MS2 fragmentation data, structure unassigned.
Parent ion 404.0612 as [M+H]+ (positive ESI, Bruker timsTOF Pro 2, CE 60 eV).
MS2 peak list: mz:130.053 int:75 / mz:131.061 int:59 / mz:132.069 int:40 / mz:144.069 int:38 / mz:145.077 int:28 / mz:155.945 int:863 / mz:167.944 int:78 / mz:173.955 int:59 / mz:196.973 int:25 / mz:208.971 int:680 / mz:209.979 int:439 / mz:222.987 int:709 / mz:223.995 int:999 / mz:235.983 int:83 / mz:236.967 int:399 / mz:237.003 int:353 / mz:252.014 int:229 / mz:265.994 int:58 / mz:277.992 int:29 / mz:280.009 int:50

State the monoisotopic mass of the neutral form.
403.0532
Any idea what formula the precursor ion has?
C18H19BrN3O3+
What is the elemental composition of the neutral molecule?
C18H18BrN3O3
Sum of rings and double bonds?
11
Which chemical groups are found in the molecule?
amide, pyridine, morpholine, furan, imidazole, aryl bromide
State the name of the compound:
4-{6-bromo-2-methylimidazo[1,2-a]pyridine-3-carbonyl}-3-(5-methylfuran-2-yl)morpholine
Identify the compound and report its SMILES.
Cc1ccc(C2COCCN2C(=O)c2c(C)nc3ccc(Br)cn23)o1
